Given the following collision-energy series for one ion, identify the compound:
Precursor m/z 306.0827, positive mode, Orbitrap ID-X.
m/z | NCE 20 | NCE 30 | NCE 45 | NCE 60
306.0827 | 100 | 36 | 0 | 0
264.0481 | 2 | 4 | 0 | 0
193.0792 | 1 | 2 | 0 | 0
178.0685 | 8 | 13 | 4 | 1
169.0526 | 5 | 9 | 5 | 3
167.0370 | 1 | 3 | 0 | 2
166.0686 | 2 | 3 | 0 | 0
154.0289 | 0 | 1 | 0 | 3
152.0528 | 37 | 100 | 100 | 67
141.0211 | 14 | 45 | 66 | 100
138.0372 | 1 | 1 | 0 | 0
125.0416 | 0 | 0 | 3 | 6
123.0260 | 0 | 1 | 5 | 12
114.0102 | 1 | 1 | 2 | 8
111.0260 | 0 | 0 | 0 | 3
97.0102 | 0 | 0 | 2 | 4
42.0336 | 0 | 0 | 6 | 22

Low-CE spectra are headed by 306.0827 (C15H17ClN3S+); high-CE spectra are headed by 141.0211 (C6H6ClN2+).
ADDUCT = [M+H]+
FORMULA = C15H16ClN3S
SMILES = C1c2ccsc2CCN1C1CN(c2ccncc2Cl)C1
